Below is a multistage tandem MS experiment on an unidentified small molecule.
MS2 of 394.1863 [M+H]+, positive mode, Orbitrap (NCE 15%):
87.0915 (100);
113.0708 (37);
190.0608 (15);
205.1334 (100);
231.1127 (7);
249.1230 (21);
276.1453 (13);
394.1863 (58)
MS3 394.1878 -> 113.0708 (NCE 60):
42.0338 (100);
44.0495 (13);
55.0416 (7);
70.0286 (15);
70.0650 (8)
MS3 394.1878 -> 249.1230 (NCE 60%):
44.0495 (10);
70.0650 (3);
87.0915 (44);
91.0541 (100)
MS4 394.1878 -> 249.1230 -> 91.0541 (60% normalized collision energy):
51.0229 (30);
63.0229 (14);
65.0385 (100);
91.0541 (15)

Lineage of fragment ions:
C21H24N5O3+ -(C16H15N3O2)-> C5H9N2O+
Formula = C21H23N5O3
Smiles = Cn1cc(NC(=O)N2CCN(C(=O)Cc3ccccc3)CC2)c(-c2ccco2)n1
